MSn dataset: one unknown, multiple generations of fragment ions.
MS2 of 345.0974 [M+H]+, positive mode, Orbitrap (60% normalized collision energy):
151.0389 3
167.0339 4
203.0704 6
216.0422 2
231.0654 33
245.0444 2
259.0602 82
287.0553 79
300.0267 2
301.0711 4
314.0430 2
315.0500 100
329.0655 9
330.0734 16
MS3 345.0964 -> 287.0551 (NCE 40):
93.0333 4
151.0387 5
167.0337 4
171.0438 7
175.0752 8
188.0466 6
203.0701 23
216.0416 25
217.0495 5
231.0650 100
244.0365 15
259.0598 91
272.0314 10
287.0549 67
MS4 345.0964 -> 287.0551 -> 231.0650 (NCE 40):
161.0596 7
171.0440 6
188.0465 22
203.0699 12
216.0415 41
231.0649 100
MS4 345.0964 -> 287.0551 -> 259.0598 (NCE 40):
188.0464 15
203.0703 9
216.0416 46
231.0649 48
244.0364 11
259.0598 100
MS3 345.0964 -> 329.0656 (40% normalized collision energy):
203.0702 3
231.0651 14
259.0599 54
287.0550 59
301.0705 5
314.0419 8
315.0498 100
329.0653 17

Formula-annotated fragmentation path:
C18H17O7+ -(C3H6O)-> C15H11O6+ -(C2O2)-> C13H11O4+
C18H17O7+ -(C3H6O)-> C15H11O6+ -(CO)-> C14H11O5+
C18H17O7+ -(CH4)-> C17H13O7+
Molecular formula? C18H16O7
Biosynthetic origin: Shikimates and Phenylpropanoids > Flavonoids
What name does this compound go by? Ayanin
What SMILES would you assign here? COc1cc(O)c2c(=O)c(OC)c(-c3ccc(OC)c(O)c3)oc2c1
